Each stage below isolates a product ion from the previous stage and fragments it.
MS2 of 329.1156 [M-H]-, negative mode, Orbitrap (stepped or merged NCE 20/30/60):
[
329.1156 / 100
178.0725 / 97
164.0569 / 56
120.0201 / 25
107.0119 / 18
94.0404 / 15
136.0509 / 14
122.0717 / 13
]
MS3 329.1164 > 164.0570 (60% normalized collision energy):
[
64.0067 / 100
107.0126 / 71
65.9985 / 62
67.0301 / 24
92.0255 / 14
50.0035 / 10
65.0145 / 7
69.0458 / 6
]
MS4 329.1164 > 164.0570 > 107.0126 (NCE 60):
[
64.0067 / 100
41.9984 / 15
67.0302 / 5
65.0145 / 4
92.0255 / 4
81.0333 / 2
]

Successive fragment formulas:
C15H14FN6O2- -(C9H8FNO)-> C6H6N5O-
Formula: C15H15FN6O2
Smiles: CCn1nnc2c(=O)n(CC(=O)NCc3ccc(F)cc3)cnc21
